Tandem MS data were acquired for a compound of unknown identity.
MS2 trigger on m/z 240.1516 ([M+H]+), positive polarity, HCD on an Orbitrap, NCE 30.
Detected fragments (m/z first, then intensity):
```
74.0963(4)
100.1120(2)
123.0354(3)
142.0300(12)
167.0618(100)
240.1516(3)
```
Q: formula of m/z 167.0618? C8H8FN2O+. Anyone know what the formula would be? C12H18FN3O. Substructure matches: amide, tertiary amine, pyridine, aryl fluoride. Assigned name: Melanin probe-1. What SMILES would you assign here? CCN(CC)CCNC(=O)c1ccc(F)cn1.
